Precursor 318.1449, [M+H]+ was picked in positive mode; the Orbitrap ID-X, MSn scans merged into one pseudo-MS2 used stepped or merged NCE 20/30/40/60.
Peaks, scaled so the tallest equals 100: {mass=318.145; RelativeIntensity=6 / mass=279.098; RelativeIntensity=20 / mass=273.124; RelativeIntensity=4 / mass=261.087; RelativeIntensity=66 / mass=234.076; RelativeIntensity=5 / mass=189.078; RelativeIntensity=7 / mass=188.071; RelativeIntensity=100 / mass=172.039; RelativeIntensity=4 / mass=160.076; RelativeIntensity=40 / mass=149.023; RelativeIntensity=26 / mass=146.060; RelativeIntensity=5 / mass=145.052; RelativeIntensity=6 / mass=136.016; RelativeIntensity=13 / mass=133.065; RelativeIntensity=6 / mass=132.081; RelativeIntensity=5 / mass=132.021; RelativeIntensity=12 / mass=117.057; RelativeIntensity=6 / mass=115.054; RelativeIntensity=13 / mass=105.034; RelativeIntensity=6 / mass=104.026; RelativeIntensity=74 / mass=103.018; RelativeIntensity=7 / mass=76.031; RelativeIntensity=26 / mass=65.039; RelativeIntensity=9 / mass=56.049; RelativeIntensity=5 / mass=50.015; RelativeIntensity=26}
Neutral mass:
317.1376
Which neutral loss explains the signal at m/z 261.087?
C3H7N
Top-ranked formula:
C16H19N3O4
DBE:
9
Q: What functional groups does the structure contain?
amide; benzene ring; morpholine
Structure, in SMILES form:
NC(=O)C1CN(C(=O)c2ccc(C(=O)NC3CC3)cc2)CCO1
